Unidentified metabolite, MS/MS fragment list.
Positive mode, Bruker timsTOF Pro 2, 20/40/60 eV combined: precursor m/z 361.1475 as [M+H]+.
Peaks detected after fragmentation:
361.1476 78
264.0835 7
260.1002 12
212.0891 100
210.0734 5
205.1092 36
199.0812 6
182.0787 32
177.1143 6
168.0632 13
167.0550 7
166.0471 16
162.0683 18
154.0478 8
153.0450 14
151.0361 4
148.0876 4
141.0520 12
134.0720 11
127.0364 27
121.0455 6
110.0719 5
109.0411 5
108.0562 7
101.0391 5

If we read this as [M+H]+, the neutral should be 361.1475 - 1.0073 = 360.1402 Da.
Taking C18H18F2N4O2 from the 87 candidates at 10 ppm (+1.2 ppm error, RDBE 11).
MS2 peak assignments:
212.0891 C11H12F2NO+, loss of C7H7N3O
182.0787 C10H10F2N+, loss of C8H9N3O2
168.0632 C9H8F2N+, loss of C9H11N3O2
166.0471 C9H6F2N+, loss of C9H13N3O2
154.0478 C8H6F2N+, loss of C10H13N3O2
141.0520 C8H7F2+, loss of C10H12N4O2
127.0364 C7H5F2+, loss of C11H14N4O2
Identified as 2-(2,4-difluorophenyl)-4-{[3-(1-methyl-1H-pyrazol-4-yl)-1,2-oxazol-5-yl]methyl}morpholine (C18H18F2N4O2); SMILES: Cn1cc(-c2cc(CN3CCOC(c4ccc(F)cc4F)C3)on2)cn1
